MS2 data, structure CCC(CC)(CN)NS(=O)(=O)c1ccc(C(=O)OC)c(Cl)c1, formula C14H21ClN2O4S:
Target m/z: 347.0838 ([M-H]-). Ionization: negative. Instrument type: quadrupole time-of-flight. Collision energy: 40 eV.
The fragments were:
Dominant [30-100%]: 185.001; 232.969 [C8H6ClO4S-]. Intermediate [5-30%]: 105.034 [C7H5O-]; 111.001 [C6H4Cl-]; 111.004; 128.995; 141.011 [C7H6ClO-]; 148.041; 165.069; 173.062; 183.021; 184.013; 184.017; 232.976; 255.035 [C11H12ClN2OS-]; 255.044. Minor [0-5%]: 169.006 [C8H6ClO2-]; 227.037.
Ion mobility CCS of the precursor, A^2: 190.0
